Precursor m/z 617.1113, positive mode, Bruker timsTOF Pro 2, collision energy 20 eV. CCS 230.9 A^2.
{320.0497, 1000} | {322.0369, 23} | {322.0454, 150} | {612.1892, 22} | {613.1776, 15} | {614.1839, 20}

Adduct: [2M+Na]+
Formula: C12H15N3O2S2
